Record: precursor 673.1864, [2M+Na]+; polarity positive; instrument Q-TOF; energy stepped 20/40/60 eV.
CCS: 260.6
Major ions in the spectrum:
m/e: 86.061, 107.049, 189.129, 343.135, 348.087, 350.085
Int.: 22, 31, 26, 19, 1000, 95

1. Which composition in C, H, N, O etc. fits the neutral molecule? C15H19NO5S
2. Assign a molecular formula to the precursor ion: C30H38N2NaO10S2+
3. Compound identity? 3-(5,6,7,8-tetrahydronaphthalene-2-sulfonamido)oxolane-3-carboxylic acid
4. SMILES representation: O=C(O)C1(NS(=O)(=O)c2ccc3c(c2)CCCC3)CCOC1
